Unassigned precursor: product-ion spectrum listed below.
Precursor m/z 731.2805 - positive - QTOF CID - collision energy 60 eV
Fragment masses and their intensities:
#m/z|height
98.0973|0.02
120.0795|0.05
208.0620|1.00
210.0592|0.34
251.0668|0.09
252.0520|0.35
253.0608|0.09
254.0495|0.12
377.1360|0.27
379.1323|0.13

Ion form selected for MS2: [2M+Na]+. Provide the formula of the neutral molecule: C16H23ClN4O3. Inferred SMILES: CCN(CC)c1ncc(Cl)c(C(=O)NC2(C(=O)O)CCCCC2)n1.
